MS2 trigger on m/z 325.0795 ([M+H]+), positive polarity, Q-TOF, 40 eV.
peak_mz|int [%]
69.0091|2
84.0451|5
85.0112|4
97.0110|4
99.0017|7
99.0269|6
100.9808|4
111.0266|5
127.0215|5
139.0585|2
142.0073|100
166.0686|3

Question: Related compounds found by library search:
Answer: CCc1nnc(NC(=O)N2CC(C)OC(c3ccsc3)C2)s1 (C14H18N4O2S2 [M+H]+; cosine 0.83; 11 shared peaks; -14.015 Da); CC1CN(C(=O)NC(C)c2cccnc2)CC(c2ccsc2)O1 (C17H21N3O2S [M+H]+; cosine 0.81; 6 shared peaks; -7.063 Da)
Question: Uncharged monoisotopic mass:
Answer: 324.0715
Question: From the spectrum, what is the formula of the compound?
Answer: C13H16N4O2S2
Question: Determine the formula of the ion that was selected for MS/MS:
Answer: C13H17N4O2S2+
Question: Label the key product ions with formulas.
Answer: 142.0073 C4H4N3OS+; 127.0215 C6H7OS+; 111.0266 C6H7S+; 99.0269 C5H7S+; 99.0017 C3H3N2S+
Question: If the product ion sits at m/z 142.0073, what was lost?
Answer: C9H13NOS
Question: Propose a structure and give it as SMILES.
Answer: Cc1nnc(NC(=O)N2CC(C)OC(c3ccsc3)C2)s1
